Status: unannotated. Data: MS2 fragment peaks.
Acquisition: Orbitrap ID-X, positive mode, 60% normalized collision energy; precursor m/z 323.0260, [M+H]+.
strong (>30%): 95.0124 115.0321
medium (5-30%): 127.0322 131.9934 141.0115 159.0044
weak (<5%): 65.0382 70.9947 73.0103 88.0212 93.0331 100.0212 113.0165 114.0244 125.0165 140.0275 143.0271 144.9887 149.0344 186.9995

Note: [M+H]+ assumed; M = 323.0260 - 1.0073 = 322.0187 Da.
Candidate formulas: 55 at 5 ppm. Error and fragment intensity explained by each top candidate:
C8H14F3N2O2PS2 +0.3 ppm, 96%
C9H8F2N4O5S +1.2 ppm, 88%
C7H10F4N4O2S2 +1.8 ppm, 99%
C12H10N4O3S2 -2.2 ppm, 100%
Most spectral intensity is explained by C12H10N4O3S2; it sits at -2.2 ppm with RDBE 10.
With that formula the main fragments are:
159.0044 C5H7N2S2+, loss of C7H4N2O3
143.0271 C5H7N2OS+, loss of C7H4N2O2S
141.0115 C5H5N2OS+, loss of C7H6N2O2S
127.0322 C5H7N2S+, loss of C7H4N2O3S
115.0321 C4H7N2S+, loss of C8H4N2O3S
114.0244 C4H6N2S+, loss of C8H5N2O3S
100.0212 C4H6NS+, loss of C8H5N3O3S
Structure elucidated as C(Sc1nnc(-c2ccco2)o1)C(=O)Nc1nc(C)cs1; its formula is C12H10N4O3S2.
